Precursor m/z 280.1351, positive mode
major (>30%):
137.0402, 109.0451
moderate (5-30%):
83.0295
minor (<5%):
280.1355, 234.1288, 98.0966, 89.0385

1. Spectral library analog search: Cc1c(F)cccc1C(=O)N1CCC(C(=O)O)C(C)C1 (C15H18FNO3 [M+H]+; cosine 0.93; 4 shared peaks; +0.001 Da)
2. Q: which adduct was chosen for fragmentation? [M+H]+
3. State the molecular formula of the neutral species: C15H18FNO3
4. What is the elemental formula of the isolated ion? C15H19FNO3+
5. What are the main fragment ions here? 234.1288 C14H17FNO+; 137.0402 C8H6FO+; 109.0451 C7H6F+; 98.0966 C6H12N+
6. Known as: 1-(4-fluoro-2-methylbenzoyl)-3-methylpiperidine-2-carboxylic acid
7. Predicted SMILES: Cc1cc(F)ccc1C(=O)N1CCCC(C)C1C(=O)O
8. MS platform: Bruker timsTOF Pro 2
9. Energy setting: 20/40/60 eV combined
10. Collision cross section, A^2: 159.5
